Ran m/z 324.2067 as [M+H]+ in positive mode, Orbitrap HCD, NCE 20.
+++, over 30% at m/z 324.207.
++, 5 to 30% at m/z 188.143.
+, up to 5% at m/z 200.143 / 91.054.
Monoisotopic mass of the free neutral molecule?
323.1998
Assigned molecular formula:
C20H25N3O
What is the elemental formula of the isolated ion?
C20H26N3O+
Structure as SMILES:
O=c1ccc(C2CC2)nn1CC1CCN(Cc2ccccc2)CC1
